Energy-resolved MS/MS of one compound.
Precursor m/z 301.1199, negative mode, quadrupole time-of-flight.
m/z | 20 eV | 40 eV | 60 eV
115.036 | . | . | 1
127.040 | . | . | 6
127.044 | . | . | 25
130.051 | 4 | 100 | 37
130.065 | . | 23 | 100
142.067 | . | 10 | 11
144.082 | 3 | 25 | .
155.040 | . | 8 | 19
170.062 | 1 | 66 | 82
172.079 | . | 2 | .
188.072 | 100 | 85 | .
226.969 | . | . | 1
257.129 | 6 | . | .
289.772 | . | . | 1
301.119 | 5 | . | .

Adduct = [M-H]-
Fragments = 170.062 C11H8NO-, 155.040 C10H5NO-, 144.082 C10H10N-, 142.067 C10H8N-, 130.065 C9H8N-, 130.051 C5H8NO3-, 127.044 C9H5N-
Formula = C16H18N2O4
Name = 4-[2-(3-methyl-1H-indol-1-yl)acetyl]morpholine-3-carboxylic acid
Smiles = Cc1cn(CC(=O)N2CCOCC2C(=O)O)c2ccccc12
